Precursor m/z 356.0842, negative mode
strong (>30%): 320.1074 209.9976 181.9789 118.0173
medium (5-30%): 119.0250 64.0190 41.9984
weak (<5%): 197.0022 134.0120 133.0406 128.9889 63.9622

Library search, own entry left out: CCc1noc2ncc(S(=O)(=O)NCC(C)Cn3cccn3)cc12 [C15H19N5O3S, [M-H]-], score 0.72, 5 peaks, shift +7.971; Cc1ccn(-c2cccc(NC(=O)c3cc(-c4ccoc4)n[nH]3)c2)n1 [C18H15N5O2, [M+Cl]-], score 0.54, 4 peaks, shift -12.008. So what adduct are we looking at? [M+Cl]-. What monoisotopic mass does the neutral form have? 321.1147. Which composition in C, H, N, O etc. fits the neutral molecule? C15H19N3O3S. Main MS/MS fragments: 320.1074 C15H18N3O3S-, 209.9976 C7H4N3O3S-, 197.0022 C7H5N2O3S-, 133.0406 C7H5N2O-, 119.0250 C6H3N2O-, 63.9622 O2S-. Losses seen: ClH (hydrogen chloride) to 320.1074. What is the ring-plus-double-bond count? 8. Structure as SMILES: c12cc(S(=O)(=O)NCCC3=CCCCC3)cnc1onc2C. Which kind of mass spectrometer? Orbitrap ID-X, MSn scans merged into one pseudo-MS2. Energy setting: merged NCE 15/20/40/60.
